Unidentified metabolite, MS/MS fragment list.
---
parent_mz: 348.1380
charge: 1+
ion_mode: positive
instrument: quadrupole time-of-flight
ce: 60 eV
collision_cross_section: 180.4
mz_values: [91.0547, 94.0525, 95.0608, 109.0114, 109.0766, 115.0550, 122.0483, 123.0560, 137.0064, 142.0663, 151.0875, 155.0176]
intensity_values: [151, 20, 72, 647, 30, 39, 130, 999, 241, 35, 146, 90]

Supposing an [M+H]+ ion, M works out to 348.1380 - 1.0073 = 347.1307 Da.
Of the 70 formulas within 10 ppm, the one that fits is C17H21N3O3S (+1.0 ppm, RDBE 9).
Identify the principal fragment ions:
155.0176 C7H7O2S+, loss of C10H15N3O
151.0875 C8H11N2O+, loss of C9H11NO2S
137.0064 C7H5OS+, loss of C10H17N3O2
123.0560 C6H7N2O+, loss of C11H15NO2S
122.0483 C6H6N2O+, loss of C11H16NO2S
115.0550 C9H7+, loss of C8H15N3O3S
109.0114 C6H5S+, loss of C11H17N3O3
95.0608 C5H7N2+, loss of C12H15NO3S
91.0547 C7H7+, loss of C10H15N3O3S; benzyl/tropylium
Give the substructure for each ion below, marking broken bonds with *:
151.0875 *C(=O)c1c(C)nn(CC)c1C
123.0560 *C(=O)c1c(C)nn(*)c1C
122.0483 *C(=O)c1c(C)nn(*)c1C
95.0608 *c1c(C)nn(*)c1C
Thus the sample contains 4-(1-ethyl-3,5-dimethyl-1H-pyrazole-4-carbonyl)-2,3,4,5-tetrahydro-1lambda6,4-benzothiazepine-1,1-dione (C17H21N3O3S), drawn as CCn1nc(C)c(C(=O)N2CCS(=O)(=O)c3ccccc3C2)c1C.
